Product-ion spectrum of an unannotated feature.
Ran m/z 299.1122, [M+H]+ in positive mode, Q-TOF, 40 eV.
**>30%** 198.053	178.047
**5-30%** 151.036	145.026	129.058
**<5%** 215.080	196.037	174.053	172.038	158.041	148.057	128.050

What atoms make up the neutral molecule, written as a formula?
C13H13F3N4O
2D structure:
N(Cc1cn(-c2cccc(C(F)(F)F)c2)nn1)C(=O)CC
